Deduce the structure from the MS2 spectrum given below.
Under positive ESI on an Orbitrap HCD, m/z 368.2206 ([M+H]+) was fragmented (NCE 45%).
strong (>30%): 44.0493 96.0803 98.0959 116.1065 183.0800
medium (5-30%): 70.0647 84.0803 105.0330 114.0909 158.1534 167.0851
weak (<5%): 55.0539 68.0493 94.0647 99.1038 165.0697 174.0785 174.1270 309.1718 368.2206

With [M+H]+ as the ion type, we get M = 368.2206 - 1.0073 = 367.2133.
Taking C23H29NO3 from the 19 candidates at 5 ppm (-3.9 ppm error, RDBE 10).
Working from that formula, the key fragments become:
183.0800 C13H11O+, loss of C10H19NO2
167.0851 C13H11+, loss of C10H19NO3
116.1065 C6H14NO+, loss of C17H16O2
114.0909 C6H12NO+, loss of C17H18O2
98.0959 C6H12N+, loss of C17H18O3
96.0803 C6H10N+, loss of C17H20O3
84.0803 C5H10N+, loss of C18H20O3; tetrahydropyridinium (piperidine type)
70.0647 C4H8N+, loss of C19H22O3
44.0493 C2H6N+, loss of C21H24O3
Annotation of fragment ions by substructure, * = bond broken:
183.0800 *OC(*)(c1ccccc1)c1ccccc1
167.0851 *C(*)(c1ccccc1)c1ccccc1
116.1065 *OC1CCN(C)CC1
114.0909 *OC1CCN(C)CC1
Likely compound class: Benzene and substituted derivatives / Diphenylmethanes
Structure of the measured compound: Propiverine, C23H29NO3, CCCOC(C(=O)OC1CCN(C)CC1)(c1ccccc1)c1ccccc1.
